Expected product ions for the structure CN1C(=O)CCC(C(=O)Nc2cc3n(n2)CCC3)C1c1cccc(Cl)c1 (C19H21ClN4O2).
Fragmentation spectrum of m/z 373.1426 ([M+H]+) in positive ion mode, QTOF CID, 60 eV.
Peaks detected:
strong (>30%): 150.067 122.036 154.043 160.088 124.087 177.011 151.032 116.063
medium (5-30%): 149.016 125.016 115.055 246.080 128.063 127.055 163.032 134.072 191.026 130.078 192.114 174.103
CCS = 191.2
